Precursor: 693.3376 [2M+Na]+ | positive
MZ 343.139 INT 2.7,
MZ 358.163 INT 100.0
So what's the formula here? C18H25NO5. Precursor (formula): C36H50N2NaO10+. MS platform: Bruker timsTOF Pro 2. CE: 60 eV. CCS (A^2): 257.7.
